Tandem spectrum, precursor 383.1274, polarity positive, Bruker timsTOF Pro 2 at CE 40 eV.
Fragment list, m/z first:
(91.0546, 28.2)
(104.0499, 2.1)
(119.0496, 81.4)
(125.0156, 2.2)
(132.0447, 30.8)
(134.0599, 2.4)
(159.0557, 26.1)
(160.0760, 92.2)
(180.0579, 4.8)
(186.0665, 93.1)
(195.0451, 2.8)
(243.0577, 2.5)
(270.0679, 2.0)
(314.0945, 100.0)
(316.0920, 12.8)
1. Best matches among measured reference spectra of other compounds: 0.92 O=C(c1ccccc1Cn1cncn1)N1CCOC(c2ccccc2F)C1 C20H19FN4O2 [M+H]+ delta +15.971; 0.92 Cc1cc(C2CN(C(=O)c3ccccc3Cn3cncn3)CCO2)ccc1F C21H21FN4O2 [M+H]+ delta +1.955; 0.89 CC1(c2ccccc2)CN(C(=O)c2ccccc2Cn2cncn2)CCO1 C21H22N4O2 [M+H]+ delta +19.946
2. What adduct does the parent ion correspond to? [M+H]+
3. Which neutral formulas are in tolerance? C17H19F5O4 (-0.6 ppm), C20H19ClN4O2 (+1.2 ppm), C11H20F5N4O3P (+2.1 ppm), C19H23ClO6 (+4.7 ppm), C10H19FN8O5S (+4.7 ppm); 149 CHNOPSFCl formulas within 10 ppm
4. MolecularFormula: C20H19ClN4O2
5. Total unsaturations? 13
6. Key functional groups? amide, benzene ring, morpholine, aryl chloride
7. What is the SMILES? O=C(c1ccccc1Cn1cncn1)N1CCOC(c2cccc(Cl)c2)C1
